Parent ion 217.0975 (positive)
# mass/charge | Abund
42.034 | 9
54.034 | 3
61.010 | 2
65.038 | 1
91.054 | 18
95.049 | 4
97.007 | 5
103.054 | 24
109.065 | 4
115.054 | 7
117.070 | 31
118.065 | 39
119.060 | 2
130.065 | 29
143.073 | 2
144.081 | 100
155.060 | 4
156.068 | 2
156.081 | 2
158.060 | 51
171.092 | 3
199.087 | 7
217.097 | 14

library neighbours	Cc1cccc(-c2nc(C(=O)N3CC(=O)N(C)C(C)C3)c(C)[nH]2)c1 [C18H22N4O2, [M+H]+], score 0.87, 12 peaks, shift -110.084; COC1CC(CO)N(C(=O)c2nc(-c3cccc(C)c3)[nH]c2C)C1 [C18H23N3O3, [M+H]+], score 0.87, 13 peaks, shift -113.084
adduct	[M+H]+
candidate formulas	C12H12N2O2 (+1.6 ppm), C7H15F3N2S (-2.7 ppm), C9H13FN2O3 (-3.7 ppm), C9H16ClF3 (+4.4 ppm)
formula	C12H12N2O2
neutral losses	H2O (water) to 199.087; CH2O2 (formic acid (or H2O + CO)) to 171.092
smiles	Cc1cccc(-c2nc(C(=O)O)c(C)[nH]2)c1
name	5-methyl-2-(3-methylphenyl)-1H-imidazole-4-carboxylic acid
instrument	Orbitrap ID-X
collision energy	NCE 60
